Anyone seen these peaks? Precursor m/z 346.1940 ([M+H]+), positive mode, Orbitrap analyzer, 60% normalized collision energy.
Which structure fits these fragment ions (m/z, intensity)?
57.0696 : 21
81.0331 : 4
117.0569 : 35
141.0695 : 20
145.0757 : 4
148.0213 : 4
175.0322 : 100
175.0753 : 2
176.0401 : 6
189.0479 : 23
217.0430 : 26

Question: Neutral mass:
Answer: 345.1875
Question: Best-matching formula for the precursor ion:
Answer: C19H28N3OS+
Question: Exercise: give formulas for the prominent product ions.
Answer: 217.0430 C11H9N2OS+; 189.0479 C10H9N2S+; 176.0401 C9H8N2S+; 175.0322 C9H7N2S+; 145.0757 C9H9N2+; 81.0331 C5H5O+; 57.0696 C4H9+
Question: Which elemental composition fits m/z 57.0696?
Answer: C4H9+
Question: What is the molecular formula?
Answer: C19H27N3OS
Question: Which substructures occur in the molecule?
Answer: amide; thioether; benzene ring; imidazole
Question: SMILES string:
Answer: CC(C)(C)CC(C)(C)NC(=O)CSc1ncc(-c2ccccc2)[nH]1
Question: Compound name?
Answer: 2-[(5-phenyl-1H-imidazol-2-yl)sulfanyl]-N-(2,4,4-trimethylpentan-2-yl)acetamide
